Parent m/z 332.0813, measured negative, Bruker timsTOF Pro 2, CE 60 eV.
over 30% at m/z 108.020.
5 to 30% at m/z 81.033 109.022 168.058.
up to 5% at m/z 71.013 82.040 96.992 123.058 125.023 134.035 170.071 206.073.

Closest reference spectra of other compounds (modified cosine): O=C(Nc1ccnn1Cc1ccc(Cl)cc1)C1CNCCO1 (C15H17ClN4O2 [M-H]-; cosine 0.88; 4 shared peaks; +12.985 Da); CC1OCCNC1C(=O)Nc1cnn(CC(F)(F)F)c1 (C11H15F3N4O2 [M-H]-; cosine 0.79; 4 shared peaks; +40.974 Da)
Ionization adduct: [M-H]-
Chemical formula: C16H16ClN3O3
Give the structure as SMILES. O=C(O)C1CCC1C(=O)Nc1nccn1Cc1ccccc1Cl
